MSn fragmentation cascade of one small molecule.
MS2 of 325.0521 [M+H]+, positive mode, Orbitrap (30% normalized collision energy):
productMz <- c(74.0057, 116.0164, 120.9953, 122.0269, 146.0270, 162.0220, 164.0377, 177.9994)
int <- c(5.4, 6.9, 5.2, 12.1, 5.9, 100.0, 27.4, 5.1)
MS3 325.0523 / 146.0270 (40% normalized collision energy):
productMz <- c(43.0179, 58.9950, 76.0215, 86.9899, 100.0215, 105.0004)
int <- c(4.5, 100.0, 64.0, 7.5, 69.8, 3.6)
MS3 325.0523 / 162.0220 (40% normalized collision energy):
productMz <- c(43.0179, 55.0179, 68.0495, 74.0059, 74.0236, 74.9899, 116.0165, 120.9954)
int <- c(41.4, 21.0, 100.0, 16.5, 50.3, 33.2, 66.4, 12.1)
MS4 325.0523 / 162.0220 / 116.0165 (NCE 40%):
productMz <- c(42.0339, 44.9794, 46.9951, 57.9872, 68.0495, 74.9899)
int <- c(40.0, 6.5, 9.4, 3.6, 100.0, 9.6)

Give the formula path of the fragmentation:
C10H17N2O6S2+, minus C5H9NO4S gives C5H8NO2S+
C10H17N2O6S2+, minus C5H9NO3S gives C5H8NO3S+, minus CH2O2 gives C4H6NOS+
Question: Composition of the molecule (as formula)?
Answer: C10H16N2O6S2
Question: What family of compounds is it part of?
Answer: Organic acids and derivatives > Carboxylic acids and derivatives > Amino acids, peptides, and analogues
Question: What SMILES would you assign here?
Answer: CC(=O)NC(CSSCC(NC(C)=O)C(=O)O)C(=O)O
Question: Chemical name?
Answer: N,N'-Diacetyl-L-cystine
